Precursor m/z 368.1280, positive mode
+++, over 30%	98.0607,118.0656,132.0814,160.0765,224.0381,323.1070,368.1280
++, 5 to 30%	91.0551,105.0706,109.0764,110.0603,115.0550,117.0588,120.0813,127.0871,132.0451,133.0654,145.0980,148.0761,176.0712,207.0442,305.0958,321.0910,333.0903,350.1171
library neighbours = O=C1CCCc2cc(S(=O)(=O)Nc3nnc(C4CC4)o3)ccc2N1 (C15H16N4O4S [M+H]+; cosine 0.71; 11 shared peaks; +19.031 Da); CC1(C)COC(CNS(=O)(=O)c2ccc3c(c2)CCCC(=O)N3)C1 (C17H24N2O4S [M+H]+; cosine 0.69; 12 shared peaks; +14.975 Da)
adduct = [M+H]+
neutral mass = 367.1202
candidate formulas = C16H21N3O5S (+1.4 ppm), C17H17N7OS (-2.2 ppm), C10H19F5N5O2P (+2.9 ppm), C12H25Cl2F2N3O3 (-9.2 ppm), C12H23FN5O3PS (-9.8 ppm); 101 CHNOPSFCl formulas within 10 ppm
formula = C16H21N3O5S
precursor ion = C16H22N3O5S+
groups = amide; lactam; alcohol; sulfonamide; benzene ring; piperidine
smiles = c12ccc(S(=O)(=O)N3CCC(O)(C(N)=O)CC3)cc1CCCC(=O)N2
instrument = Bruker timsTOF Pro 2
collision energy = stepped 20/40/60 eV
ccs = 184.6
